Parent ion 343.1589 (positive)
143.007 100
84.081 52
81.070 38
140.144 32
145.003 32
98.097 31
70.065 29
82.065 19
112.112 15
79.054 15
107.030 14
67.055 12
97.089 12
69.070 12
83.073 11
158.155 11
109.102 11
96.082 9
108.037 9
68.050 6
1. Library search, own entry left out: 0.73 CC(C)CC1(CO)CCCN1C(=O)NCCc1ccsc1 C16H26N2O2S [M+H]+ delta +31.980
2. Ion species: [M+H]+
3. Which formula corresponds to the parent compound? C17H24ClFN2O2
4. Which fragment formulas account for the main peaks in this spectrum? 143.007 C7H5ClF+, 140.144 C9H18N+, 98.097 C6H12N+, 84.081 C5H10N+, 81.070 C6H9+
5. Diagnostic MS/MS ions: 84.081 = tetrahydropyridinium (piperidine type)
6. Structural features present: alcohol, urea, benzene ring, piperidine, aryl fluoride, aryl chloride
7. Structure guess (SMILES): CC(C)C1(CO)CCCN(C(=O)NCc2ccc(Cl)cc2F)C1
8. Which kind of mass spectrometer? Bruker timsTOF Pro 2
9. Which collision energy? 60 eV
10. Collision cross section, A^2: 179.3
